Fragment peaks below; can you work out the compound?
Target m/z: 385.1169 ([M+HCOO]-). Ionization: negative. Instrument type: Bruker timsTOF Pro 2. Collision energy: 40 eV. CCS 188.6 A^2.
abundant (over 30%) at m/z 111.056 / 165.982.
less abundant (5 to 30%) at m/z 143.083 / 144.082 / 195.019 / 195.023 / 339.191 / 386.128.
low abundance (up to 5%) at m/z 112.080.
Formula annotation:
C16H21ClN2O4
Deduced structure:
CCOc1c(Cl)cccc1CC(=O)N1CC(OC)CC1C(N)=O
